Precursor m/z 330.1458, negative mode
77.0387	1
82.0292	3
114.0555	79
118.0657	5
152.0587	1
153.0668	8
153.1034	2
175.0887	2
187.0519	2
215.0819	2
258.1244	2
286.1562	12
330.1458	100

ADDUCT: [M-H]-
NEUTRAL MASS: 331.1532
CANDIDATE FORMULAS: C17H21N3O4 (-0.4 ppm), C17H24ClF2NO (+4.9 ppm), C13H17N9O2 (+7.7 ppm); 45 CHNOPSFCl formulas within 10 ppm
FORMULA: C17H21N3O4
FRAGMENTS: 286.1562 C16H20N3O2-, 153.0668 C7H9N2O2-, 114.0555 C5H8NO2-
NEUTRAL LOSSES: CO2 (carbon dioxide) to 286.1562
SMILES: O=C(O)C1CCCN1C(=O)CN1CCC(c2ccccc2)NC1=O
INSTRUMENT: Bruker timsTOF Pro 2
COLLISION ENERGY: 20/40/60 eV combined
CCS: 179.4
